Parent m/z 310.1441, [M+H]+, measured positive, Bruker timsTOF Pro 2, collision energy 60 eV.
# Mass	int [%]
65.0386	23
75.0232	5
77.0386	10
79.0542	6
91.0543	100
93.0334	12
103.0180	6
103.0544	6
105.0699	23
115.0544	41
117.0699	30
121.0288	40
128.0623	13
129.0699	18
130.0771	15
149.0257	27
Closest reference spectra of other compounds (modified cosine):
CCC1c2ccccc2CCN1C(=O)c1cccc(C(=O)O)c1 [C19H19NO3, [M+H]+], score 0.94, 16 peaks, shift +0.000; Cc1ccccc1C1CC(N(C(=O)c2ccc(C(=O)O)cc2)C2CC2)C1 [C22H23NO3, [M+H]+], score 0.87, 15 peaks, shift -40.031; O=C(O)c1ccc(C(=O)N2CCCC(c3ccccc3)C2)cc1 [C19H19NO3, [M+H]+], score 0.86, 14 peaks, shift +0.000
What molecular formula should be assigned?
C19H19NO3
What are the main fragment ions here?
121.0288 C7H5O2+, 115.0544 C9H7+, 91.0543 C7H7+
Predicted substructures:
carboxylic acid, amide, benzene ring
Identify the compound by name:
4-[(1-cyclopropyl-2-phenylethyl)carbamoyl]benzoic acid
Connectivity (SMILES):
O=C(O)c1ccc(C(=O)NC(Cc2ccccc2)C2CC2)cc1
